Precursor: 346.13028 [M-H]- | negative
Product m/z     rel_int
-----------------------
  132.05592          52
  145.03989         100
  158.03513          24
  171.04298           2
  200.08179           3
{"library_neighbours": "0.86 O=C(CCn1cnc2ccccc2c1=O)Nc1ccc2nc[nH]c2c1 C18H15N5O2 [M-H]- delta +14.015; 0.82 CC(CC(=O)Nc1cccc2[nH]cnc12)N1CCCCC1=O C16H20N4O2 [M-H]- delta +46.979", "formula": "C19H17N5O2", "fragments": "158.03513 C8H4N3O-, 145.03989 C8H5N2O-, 132.05592 C7H6N3-", "smiles": "c12ccccc1[nH]c(NC(=O)C(CC)n1cnc3ccccc3c1=O)n2", "instrument": "Orbitrap ID-X", "collision_energy": "NCE 60"}
